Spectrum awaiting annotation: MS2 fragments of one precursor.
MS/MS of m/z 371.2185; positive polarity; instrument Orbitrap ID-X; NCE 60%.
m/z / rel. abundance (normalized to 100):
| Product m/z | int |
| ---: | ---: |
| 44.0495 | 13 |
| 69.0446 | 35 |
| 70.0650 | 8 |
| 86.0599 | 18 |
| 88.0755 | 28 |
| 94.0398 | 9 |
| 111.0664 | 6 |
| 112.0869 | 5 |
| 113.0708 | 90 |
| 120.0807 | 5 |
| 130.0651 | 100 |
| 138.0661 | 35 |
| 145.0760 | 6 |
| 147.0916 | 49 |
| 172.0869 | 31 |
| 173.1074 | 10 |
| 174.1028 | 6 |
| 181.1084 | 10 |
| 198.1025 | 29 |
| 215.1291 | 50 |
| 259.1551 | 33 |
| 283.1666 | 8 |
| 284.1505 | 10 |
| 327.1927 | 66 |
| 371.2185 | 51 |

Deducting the [M+H]+ adduct from the precursor gives 371.2185 - 1.0073 = 370.2112 Da.
28 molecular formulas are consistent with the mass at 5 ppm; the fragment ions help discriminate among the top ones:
C19H26N6O2 -1.4 ppm, 100%
C10H28FN10O2P -1.7 ppm, 63%
C16H27FN6O3 -4.4 ppm, 66%
C19H26N6O2 explains the most fragment signal, so it is taken as the formula (-1.4 ppm, 10 rings plus double bonds).
Taking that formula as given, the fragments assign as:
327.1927 C17H23N6O+, loss of C2H4O
284.1505 C15H18N5O+, loss of morpholine (C4H9NO)
283.1666 C15H19N6+, loss of C4H8O2
120.0807 C8H10N+, loss of C11H17N5O2
88.0755 C4H10NO+, loss of C15H17N5O
86.0599 C4H8NO+, loss of C15H19N5O
70.0650 C4H8N+, loss of C15H19N5O2
44.0495 C2H6N+, loss of C17H21N5O2
Rough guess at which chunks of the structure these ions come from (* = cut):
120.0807 *Nc1cc(C)ccc1C
The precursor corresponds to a C19H26N6O2 species with structure Cc1ccc(C)c(Nc2nc(N3CCOCC3)nc(N3CCOCC3)n2)c1.
